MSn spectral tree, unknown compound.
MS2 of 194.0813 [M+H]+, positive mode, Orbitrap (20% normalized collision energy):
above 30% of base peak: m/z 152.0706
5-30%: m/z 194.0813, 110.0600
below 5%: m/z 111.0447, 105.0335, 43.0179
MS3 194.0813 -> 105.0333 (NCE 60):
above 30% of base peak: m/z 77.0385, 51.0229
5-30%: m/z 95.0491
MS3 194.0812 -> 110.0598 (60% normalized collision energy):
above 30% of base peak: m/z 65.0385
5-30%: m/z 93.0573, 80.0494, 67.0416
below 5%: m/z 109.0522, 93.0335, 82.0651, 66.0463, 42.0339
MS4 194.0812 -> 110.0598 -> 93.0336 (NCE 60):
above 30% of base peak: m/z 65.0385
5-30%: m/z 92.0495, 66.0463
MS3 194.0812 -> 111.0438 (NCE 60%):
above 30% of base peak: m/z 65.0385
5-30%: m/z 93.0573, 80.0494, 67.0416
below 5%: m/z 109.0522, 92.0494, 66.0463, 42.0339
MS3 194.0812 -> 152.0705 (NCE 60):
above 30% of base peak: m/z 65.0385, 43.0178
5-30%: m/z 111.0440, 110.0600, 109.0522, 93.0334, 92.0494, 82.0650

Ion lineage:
C10H12NO3+ -(C3H7NO2)-> C7H5O+
C10H12NO3+ -(C4H4O2)-> C6H8NO+ -(H3N)-> C6H5O+
C10H12NO3+ -(C2H2O)-> C8H10NO2+
1. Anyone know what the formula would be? C10H11NO3
2. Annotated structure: CC(=O)Nc1ccc(OC(C)=O)cc1
3. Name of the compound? Diacetamate
